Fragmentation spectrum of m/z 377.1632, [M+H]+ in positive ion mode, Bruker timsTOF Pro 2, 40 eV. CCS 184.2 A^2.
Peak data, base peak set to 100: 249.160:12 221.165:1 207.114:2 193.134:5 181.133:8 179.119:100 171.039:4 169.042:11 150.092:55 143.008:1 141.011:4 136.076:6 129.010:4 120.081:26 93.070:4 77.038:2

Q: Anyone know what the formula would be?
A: C20H25ClN2O3
Q: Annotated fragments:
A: 249.160 C14H21N2O2+, 181.133 C10H17N2O+, 179.119 C10H15N2O+, 169.042 C9H10ClO+, 150.092 C9H12NO+, 136.076 C8H10NO+, 129.010 C6H6ClO+, 120.081 C8H10N+
Q: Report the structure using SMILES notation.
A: COc1c(C)cnc(CN(C)C(=O)C(C)(C)Oc2ccc(Cl)cc2)c1C
